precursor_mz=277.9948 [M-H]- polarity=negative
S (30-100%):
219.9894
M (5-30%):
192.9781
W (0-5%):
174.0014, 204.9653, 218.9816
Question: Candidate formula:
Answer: C12H9NO3S2
Question: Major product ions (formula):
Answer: 219.9894 C10H6NOS2-, 218.9816 C10H5NOS2-
Question: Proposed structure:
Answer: Cc1nc2c(cc(OCC(=O)O)c3ccsc32)s1
Question: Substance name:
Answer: 2-({4-methyl-5,12-dithia-3-azatricyclo[7.3.0.0,2,6]dodeca-1(9),2(6),3,7,10-pentaen-8-yl}oxy)acetic acid
Question: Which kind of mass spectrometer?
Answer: Bruker timsTOF Pro 2
Question: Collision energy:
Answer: 20/40/60 eV combined
Question: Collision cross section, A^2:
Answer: 177.9
